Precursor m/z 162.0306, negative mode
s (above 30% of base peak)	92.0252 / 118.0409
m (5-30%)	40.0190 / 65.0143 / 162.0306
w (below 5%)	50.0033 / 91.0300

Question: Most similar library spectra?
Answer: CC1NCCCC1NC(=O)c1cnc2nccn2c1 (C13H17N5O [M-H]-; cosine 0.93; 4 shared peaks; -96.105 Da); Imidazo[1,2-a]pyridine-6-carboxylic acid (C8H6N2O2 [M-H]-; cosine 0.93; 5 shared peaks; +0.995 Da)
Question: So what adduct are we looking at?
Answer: [M-H]-
Question: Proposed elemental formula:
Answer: C7H5N3O2
Question: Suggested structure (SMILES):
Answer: O=C(O)c1cnc2nccn2c1
Question: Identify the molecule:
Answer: IMIDAZO[1,2-A]PYRIMIDINE-6-CARBOXYLIC ACID
Question: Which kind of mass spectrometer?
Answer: Orbitrap ID-X, MSn scans merged into one pseudo-MS2
Question: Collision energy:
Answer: merged NCE 15/20/40/60
